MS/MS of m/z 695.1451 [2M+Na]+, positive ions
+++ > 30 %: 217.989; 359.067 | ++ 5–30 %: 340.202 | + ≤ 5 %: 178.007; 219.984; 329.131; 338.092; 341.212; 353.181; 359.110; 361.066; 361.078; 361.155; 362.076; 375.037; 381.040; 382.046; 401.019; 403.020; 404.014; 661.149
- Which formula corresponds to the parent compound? C15H16N2O5S
- Substructure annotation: carboxylic acid, amide, thiophene
- Compound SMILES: O=C(O)CN(C(=O)c1ncoc1-c1cccs1)C1CCOCC1
- Instrument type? Bruker timsTOF Pro 2
- Collision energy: 20/40/60 eV combined
- CCS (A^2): 249.8
